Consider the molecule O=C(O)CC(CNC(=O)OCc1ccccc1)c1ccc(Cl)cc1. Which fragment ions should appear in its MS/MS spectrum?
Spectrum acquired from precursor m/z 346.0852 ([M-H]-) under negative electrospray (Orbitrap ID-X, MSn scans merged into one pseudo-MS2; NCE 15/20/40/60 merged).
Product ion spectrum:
    238.027; 11 "C11H9ClNO3-"
    195.021; 99 "C10H8ClO2-"
    153.011; 26 "C8H6ClO-"
    151.032; 100 "C9H8Cl-"
    132.045; 4 "C8H6NO-"
    104.051; 4 "C7H6N-"
    41.998; 24 "CNO-"
    41.003; 3 "C2HO-"
